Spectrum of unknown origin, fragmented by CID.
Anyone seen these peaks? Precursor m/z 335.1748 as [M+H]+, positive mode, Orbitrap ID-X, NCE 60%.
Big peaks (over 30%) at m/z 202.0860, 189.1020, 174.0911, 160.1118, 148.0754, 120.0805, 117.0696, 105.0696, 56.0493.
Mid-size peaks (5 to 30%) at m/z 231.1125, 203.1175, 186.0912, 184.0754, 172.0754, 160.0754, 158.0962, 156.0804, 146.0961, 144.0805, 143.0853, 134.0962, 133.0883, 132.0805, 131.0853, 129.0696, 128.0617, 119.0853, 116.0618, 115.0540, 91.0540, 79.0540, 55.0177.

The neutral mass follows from [M+H]+ as 335.1748 - 1.0073 = 334.1675 Da.
Tolerance 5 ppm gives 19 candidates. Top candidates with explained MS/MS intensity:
C16H23ClN6 +0.8 ppm, 76%
C21H22N2O2 -1.8 ppm, 100%
C12H24FN6O2P -2.1 ppm, 89%
C14H19FN8O +2.8 ppm, 86%
Consensus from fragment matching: C21H22N2O2 (-1.8 ppm error, RDBE 12).
Given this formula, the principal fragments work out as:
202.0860 C12H12NO2+, loss of C9H11N
189.1020 C11H13N2O+, loss of C10H10O
174.0911 C11H12NO+, loss of C10H11NO
160.1118 C11H14N+, loss of C10H9NO2
148.0754 C9H10NO+, loss of C12H13NO
120.0805 C8H10N+, loss of C13H13NO2
117.0696 C9H9+, loss of C12H14N2O2
105.0696 C8H9+, loss of C13H14N2O2
56.0493 C3H6N+, loss of C18H17NO2
Pretty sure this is Cc1ccc(N2C(=O)CC(N3CCc4ccccc4C3)C2=O)cc1C - formula checks out as C21H22N2O2.
